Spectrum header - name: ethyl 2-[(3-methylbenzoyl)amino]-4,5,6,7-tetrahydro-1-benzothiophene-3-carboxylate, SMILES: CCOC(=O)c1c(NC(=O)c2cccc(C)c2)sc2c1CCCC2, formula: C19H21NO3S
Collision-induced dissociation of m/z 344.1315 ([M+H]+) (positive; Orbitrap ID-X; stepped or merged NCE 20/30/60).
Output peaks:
91.0539; 340 <C7H7+> / 109.0644; 107 / 119.0487; 999 <C8H7O+> / 298.0899; 353 <C17H16NO2S+> / 344.1311; 85 <C19H22NO3S+>
